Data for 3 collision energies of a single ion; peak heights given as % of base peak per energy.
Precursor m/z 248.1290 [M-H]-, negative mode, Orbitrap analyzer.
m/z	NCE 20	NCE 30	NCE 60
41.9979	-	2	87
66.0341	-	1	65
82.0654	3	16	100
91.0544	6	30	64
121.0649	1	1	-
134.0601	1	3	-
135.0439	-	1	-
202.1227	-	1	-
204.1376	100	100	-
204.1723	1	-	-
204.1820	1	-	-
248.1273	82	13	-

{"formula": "C14H19NO3", "smiles": "Cc1cccc(C(=O)NC(CC(C)C)C(=O)O)c1"}
